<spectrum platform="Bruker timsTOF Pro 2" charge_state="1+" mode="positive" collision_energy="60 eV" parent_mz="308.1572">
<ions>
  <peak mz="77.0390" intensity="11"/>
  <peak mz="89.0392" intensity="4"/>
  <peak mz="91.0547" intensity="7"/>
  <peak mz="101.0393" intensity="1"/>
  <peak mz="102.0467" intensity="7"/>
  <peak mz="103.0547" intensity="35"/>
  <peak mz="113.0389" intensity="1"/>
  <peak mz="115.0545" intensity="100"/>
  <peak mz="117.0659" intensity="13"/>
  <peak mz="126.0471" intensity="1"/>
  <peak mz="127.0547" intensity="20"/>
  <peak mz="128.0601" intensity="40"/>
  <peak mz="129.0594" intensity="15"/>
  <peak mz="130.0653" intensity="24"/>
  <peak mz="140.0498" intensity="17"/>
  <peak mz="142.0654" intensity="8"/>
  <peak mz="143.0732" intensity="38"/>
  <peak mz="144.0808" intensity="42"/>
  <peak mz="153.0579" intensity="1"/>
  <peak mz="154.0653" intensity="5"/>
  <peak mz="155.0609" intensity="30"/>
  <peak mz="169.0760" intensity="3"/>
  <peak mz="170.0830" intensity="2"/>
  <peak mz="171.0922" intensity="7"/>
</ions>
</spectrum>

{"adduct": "[M+H]+", "neutral_mass": "307.1496", "precursor_ion": "C16H20F2N3O+", "fragments": "144.0808 C10H10N+; 143.0732 C10H9N+; 115.0545 C9H7+", "diagnostic_ions": "77.0390 = phenyl", "formula": "C16H19F2N3O", "rdbe": "8", "smiles": "Cn1nccc1-c1ccccc1CN1CCC(O)(C(F)F)C1"}
